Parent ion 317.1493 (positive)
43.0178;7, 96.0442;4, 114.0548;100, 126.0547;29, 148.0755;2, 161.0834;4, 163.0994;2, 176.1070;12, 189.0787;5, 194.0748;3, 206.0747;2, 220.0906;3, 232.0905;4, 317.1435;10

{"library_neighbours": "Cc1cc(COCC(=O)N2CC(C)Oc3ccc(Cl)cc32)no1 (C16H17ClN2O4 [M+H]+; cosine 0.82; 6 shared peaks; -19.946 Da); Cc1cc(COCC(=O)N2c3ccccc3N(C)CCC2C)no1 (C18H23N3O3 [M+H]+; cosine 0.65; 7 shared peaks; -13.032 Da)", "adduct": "[M+H]+", "formula": "C17H20N2O4", "fragments": "189.0787 C11H11NO2+; 176.1070 C11H14NO+; 126.0547 C6H8NO2+; 114.0548 C5H8NO2+; 43.0178 C2H3O+", "rdbe": "9", "smiles": "COc1cccc2c1N(C(=O)COCc1cc(C)on1)CCC2", "instrument": "Orbitrap ID-X", "collision_energy": "45% (normalized)"}
